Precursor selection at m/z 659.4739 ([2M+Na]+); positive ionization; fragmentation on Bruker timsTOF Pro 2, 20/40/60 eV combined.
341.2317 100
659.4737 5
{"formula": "C18H30N4O", "fragments": "341.2317 C18H30N4NaO+", "rdbe": "6", "smiles": "CC(NC(=O)N1CCCC2(CCCCC2)CC1)c1ccn(C)n1", "name": "N-[1-(1-methyl-1H-pyrazol-3-yl)ethyl]-9-azaspiro[5.6]dodecane-9-carboxamide"}
